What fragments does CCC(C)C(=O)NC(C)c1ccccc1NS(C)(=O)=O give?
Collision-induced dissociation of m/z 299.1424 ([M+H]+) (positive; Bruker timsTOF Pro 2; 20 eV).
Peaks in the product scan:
(102.0918) 0.07, (119.0737) 1.00, (135.0922) 0.03, (198.0588) 0.64, (200.0554) 0.04, (215.0845) 0.04, (299.1425) 0.04
